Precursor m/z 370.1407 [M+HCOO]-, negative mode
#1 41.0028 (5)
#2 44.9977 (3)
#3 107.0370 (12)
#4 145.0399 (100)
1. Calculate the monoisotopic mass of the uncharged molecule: 325.1426
2. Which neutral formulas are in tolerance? C16H21F2N3S (+0.2 ppm), C18H19N3O3 (-0.4 ppm), C12H25Cl2N5O (-3.4 ppm), C13H28ClN3S2 (+3.6 ppm); 19 CHNOPSFCl formulas within 5 ppm
3. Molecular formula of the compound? C18H19N3O3
4. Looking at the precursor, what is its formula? C19H20N3O5-
5. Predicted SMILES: CCOc1ccc(NC(=O)CC2Nc3ccccc3NC2=O)cc1
6. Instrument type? Orbitrap ID-X
7. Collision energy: 60% (normalized)
